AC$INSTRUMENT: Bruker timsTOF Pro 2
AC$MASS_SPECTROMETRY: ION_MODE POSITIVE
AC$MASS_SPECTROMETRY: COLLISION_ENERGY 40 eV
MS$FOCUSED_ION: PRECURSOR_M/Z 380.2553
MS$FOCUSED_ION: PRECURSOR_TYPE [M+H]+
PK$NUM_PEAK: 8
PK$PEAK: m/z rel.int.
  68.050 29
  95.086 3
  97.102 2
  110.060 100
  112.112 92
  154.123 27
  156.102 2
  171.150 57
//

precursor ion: C20H34N3O4+
formula: C20H33N3O4
rdbe: 6
groups: amide, carbamate
smiles: Cc1noc(C)c1CN(C)C(=O)C1(NC(=O)OC(C)(C)C)CCC(C)CC1
